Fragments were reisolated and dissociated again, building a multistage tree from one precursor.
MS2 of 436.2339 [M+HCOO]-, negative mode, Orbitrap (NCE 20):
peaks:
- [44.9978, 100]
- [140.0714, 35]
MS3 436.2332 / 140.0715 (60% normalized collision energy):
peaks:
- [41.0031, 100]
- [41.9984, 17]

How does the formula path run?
C23H34NO7-, minus C16H24O5 gives C7H10NO2-
Provide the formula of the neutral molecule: C22H33NO5. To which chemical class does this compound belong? Organoheterocyclic compounds > Naphthofurans. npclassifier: Terpenoids; Sesquiterpenoids; Drimane sesquiterpenoids. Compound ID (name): Purpuride. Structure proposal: CC(=O)NC(C(=O)OC1CCC(C)(C)C2CCC3=C(COC3=O)C12C)C(C)C.
